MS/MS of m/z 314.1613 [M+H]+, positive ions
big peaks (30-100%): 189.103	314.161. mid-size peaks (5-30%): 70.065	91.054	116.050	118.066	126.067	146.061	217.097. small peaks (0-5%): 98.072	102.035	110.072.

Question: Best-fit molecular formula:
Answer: C16H19N5O2
Question: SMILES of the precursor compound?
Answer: Cc1n[nH]c(C2CN(CCOc3cccc(C#N)c3)CCO2)n1
Question: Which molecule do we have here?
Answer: 3-{2-[2-(3-methyl-1H-1,2,4-triazol-5-yl)morpholin-4-yl]ethoxy}benzonitrile
Question: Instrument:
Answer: Bruker timsTOF Pro 2
Question: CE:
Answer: 20/40/60 eV combined
Question: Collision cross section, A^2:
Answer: 173.5
